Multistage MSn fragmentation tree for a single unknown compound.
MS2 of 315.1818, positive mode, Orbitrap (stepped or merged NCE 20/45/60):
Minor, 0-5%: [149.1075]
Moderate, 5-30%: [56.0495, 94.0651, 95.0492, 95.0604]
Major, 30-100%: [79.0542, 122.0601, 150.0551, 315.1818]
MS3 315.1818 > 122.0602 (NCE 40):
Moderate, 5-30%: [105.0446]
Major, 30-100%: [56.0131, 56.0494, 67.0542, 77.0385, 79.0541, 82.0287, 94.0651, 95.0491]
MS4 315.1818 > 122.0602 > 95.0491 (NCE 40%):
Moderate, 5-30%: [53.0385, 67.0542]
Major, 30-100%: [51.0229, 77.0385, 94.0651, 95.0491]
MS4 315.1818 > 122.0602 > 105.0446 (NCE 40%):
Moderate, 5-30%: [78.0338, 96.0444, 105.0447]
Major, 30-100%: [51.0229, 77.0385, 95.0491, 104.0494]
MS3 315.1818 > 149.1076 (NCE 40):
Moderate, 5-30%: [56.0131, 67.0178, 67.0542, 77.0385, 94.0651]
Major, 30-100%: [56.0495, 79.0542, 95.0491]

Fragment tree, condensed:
C17H23N4O2+ -(C10H15N3O)-> C7H8NO+ -(CHN)-> C6H7O+
C17H23N4O2+ -(C8H10N2O2)-> C9H13N2+
ADDUCT	[M+H]+
FORMULA	C17H22N4O2
SMILES	CCc1cc(C(=O)N2CCC(Cc3cnn(C)c3)C2)cc(=O)[nH]1
